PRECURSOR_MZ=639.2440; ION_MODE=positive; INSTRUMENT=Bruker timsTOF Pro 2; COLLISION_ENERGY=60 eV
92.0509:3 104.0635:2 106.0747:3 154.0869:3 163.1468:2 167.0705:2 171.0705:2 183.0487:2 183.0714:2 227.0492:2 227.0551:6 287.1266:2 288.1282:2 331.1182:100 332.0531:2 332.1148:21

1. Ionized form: [2M+Na]+
2. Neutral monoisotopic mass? 308.1273
3. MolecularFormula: C17H16N4O2
4. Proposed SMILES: c1ccc(Cn2cc(C(=O)OCCc3ccccc3)nn2)cn1
